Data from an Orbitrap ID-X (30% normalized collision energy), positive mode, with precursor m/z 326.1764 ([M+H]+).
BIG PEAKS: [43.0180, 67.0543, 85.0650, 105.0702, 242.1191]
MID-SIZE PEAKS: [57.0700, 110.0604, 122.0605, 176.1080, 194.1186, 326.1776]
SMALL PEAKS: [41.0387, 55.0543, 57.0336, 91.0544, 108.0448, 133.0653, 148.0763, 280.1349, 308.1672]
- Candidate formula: C20H23NO3
- Give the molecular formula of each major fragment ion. 242.1191 C15H16NO2+, 85.0650 C5H9O+, 67.0543 C5H7+
- Detected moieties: amide; benzene ring
- In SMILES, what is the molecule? O=C(CCc1ccccc1)Nc1ccc(OCC2CCCO2)cc1
